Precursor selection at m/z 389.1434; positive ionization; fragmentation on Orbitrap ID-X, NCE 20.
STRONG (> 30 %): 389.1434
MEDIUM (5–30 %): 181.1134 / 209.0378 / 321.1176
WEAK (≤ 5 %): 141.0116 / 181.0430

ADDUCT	[M+H]+
FORMULA	C19H21FN4O2S
SMILES	c1cc(F)ccc1N1CCN(C(=O)Cc2csc(NC(=O)C3CC3)n2)CC1
